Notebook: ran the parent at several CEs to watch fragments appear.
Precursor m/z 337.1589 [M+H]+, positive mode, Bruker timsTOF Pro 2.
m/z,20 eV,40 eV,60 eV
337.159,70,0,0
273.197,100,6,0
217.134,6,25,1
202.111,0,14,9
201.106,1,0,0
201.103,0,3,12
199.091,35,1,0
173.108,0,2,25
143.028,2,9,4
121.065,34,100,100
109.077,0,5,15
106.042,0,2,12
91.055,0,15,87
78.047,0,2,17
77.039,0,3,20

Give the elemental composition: C17H24N2O3S
Suggested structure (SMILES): CCCCn1c(S(=O)(=O)Cc2cccc(OC)c2)nc(C)c1C
Best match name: 1-butyl-2-[(3-methoxyphenyl)methanesulfonyl]-4,5-dimethyl-1H-imidazole
